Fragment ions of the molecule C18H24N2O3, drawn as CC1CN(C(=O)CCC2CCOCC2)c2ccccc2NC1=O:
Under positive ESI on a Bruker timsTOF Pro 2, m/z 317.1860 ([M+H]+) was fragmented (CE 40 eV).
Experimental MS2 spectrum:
strong (>30%): 121.0768 [C7H9N2+] 159.0925 [C10H11N2+]
medium (5-30%): 79.0548 [C6H7+] 93.0707 [C7H9+] 94.0662 [C6H8N+] 95.0862 [C7H11+] 123.0810 [C8H11O+] 177.1033 [C10H13N2O+]
weak (<5%): 77.0391 [C6H5+] 81.0705 [C6H9+] 97.0657 [C6H9O+] 105.0707 [C8H9+] 119.0611 [C7H7N2+] 149.1088 [C9H13N2+]
Ion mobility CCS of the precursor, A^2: 171.3
